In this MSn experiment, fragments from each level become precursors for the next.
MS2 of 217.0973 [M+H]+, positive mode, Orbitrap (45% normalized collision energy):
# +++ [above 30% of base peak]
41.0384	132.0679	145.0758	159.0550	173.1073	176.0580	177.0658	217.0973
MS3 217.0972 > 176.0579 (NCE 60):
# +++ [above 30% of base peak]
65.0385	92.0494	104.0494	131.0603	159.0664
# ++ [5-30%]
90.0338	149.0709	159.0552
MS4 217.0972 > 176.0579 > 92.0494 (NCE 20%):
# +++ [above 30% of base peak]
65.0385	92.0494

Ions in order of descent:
C12H13N2O2+ -(C3H5)-> C9H8N2O2+
Molecular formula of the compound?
C12H12N2O2
Can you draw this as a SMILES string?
Cc1nc2cc(C(=O)O)ccc2n1C1CC1
